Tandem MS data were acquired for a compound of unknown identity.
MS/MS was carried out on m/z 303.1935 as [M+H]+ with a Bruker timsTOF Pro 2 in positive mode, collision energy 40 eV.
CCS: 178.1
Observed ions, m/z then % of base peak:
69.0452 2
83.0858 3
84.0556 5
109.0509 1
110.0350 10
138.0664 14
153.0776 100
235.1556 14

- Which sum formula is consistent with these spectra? C15H22N6O
- Identify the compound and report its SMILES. O=C(NCCn1ccnc1)Nc1ccnn1C1CCCCC1
